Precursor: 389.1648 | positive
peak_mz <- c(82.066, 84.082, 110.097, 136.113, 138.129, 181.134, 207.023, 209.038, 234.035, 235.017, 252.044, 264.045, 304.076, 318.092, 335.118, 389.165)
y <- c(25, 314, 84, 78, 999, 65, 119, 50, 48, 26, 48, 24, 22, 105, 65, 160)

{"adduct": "[M+H]+", "neutral_mass": "388.1569", "formula": "C19H24N4O3S", "fragments": "318.092 C15H16N3O3S+; 138.129 C9H16N+; 84.082 C5H10N+", "smiles": "NS(=O)(=O)c1cccc2c(C(=O)NC3CCN(CC4CC4)CC3)nccc12", "instrument": "Bruker timsTOF Pro 2", "collision_energy": "40 eV", "ccs": "196.7"}
